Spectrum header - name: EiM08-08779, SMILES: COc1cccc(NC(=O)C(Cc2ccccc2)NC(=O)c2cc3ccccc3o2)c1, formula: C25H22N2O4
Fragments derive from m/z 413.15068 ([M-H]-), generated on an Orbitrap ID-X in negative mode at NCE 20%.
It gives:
strong (>30%): 252.10112 413.14846
medium (5-30%): 41.99794 160.03912 295.10677
weak (<5%): 267.11218 290.08060 322.09424
